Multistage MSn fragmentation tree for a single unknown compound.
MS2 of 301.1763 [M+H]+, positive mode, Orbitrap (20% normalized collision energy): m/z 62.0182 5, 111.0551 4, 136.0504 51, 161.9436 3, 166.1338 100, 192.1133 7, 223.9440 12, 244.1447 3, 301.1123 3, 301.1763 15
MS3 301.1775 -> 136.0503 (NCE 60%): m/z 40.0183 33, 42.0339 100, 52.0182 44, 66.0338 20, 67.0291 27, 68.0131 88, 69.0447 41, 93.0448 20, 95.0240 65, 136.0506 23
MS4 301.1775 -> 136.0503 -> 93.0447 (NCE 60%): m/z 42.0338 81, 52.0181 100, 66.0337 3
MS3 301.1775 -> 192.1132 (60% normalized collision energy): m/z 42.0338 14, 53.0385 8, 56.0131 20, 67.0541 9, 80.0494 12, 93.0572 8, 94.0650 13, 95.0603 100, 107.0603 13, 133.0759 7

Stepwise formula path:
C15H21N6O+ -(C9H15N3)-> C6H6N3O+ -(CHNO)-> C5H5N2+
C15H21N6O+ -(C5H7N3)-> C10H14N3O+
Formula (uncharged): C15H20N6O
Proposed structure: Cc1nccc(NC(=O)N2CCC(c3cnn(C)c3)CC2)n1
